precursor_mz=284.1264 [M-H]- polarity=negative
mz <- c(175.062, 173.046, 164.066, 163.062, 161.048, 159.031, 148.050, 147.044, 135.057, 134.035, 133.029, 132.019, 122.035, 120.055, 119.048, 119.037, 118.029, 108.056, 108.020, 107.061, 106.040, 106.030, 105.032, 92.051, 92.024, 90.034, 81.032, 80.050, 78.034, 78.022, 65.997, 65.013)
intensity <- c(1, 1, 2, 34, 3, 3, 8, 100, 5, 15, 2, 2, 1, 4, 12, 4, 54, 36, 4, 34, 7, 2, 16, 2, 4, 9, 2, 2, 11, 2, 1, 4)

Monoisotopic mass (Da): 285.1338
Determine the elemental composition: C13H15N7O
Connectivity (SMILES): O=c1cc(CN2CCCC2c2ncn[nH]2)[nH]c2ccnn12
Instrument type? Bruker timsTOF Pro 2
Collision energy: 60 eV
CCS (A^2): 175.4
